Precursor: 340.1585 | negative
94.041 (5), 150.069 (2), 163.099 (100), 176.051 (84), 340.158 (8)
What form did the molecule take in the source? [M-H]-
Elemental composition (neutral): C18H20FN5O
Calculated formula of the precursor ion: C18H19FN5O-
Fragmentation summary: 176.051 C10H7FNO-, 163.099 C8H11N4-, 94.041 C4H4N3-
Enter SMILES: O=C(NC1CC1c1ccc(F)cc1)N1CCN(c2cnccn2)CC1
What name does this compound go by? N-[(1R,2S)-2-(4-fluorophenyl)cyclopropyl]-4-(pyrazin-2-yl)piperazine-1-carboxamide
MS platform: Bruker timsTOF Pro 2
Which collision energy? 20 eV
Collision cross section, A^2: 186.6
